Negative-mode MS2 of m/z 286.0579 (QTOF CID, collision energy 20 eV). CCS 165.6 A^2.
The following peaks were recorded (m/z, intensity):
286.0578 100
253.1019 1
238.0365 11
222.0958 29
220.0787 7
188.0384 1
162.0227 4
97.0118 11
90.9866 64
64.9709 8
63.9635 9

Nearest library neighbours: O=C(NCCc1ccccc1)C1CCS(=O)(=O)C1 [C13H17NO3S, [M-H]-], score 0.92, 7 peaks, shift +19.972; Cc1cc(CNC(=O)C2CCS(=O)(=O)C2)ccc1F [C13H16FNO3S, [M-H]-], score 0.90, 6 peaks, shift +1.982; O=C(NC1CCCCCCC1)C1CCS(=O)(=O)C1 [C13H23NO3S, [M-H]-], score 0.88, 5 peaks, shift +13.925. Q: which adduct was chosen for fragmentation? [M-H]-. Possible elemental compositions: C12H17NO3S2 (+0.7 ppm), C11H13NO8 (+3.7 ppm), C13H10FN5S (+3.8 ppm), C10H14N3O5P (-6.7 ppm); 37 CHNOPSFCl formulas within 10 ppm. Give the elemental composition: C12H17NO3S2. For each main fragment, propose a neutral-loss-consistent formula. 222.0958 C12H16NOS-, 220.0787 C12H14NOS-, 162.0227 C5H8NO3S-, 97.0118 C5H5S-, 90.9866 C2H3O2S-, 64.9709 HO2S-, 63.9635 O2S-. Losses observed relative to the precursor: O2S (sulfur dioxide) to 222.0958. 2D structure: CC(Cc1cccs1)NC(=O)C1CCS(=O)(=O)C1.
